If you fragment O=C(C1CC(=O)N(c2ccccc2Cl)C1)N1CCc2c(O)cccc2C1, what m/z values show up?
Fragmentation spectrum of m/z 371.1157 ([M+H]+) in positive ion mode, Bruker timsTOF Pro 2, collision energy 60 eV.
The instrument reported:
-----
[77.040,26%] C6H5+
[104.050,6%] C7H6N+
[105.058,4%] C7H7N+
[105.070,8%] C8H9+
[112.008,2%] C6H5Cl+
[121.066,6%] C8H9O+
[130.066,2%] C9H8N+
[133.066,3%] C9H9O+
[138.011,2%] C7H5ClN+
[140.027,100%] C7H7ClN+
[148.076,3%] C9H10NO+
[150.092,8%] C9H12NO+
[204.103,2%] C12H14NO2+
-----
Ion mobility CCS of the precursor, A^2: 187.0
